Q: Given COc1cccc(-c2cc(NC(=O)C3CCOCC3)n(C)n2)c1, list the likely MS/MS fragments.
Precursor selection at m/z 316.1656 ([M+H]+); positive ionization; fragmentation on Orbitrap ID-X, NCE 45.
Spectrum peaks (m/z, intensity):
**STRONG (>30%)** 204.1134
**MEDIUM (5-30%)** 67.0539 / 189.0898
**WEAK (<5%)** 57.0696 / 85.0645
